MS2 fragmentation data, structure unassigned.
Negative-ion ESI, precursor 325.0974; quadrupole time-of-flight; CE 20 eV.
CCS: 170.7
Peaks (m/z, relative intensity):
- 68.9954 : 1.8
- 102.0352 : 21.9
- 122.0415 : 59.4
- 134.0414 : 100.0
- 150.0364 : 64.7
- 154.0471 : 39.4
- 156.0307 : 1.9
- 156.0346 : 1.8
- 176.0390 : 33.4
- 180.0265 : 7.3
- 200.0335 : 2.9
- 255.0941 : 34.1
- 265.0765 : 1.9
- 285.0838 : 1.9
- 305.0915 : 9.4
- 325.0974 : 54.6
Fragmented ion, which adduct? [M-H]-
Formula: C16H14F4N2O
Functional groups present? urea; benzene ring; trifluoromethyl; aryl fluoride
Please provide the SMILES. c1(F)ccc(CNC(=O)NC(c2ccccc2)C(F)(F)F)cc1
